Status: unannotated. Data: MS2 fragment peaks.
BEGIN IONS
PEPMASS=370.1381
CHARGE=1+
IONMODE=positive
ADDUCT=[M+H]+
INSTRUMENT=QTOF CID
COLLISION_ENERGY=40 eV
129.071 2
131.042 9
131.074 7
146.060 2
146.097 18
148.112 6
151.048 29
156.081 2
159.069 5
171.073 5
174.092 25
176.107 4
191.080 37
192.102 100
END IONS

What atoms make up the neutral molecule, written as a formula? C17H18F3N3O3
Output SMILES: CC(C)(C(=O)Nc1cccc(CC(=O)O)c1)n1cc(C)c(C(F)(F)F)n1
